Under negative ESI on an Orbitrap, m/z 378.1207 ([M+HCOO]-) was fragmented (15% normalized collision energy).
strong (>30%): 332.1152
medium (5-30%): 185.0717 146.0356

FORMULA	C18H15N5O2
PRECURSOR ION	C19H16N5O4-
FRAGMENTS	332.1152 C18H14N5O2-; 185.0717 C11H9N2O-; 146.0356 C7H4N3O-
SMILES	O=C(NCCn1nnc2ccccc2c1=O)c1c[nH]c2ccccc12
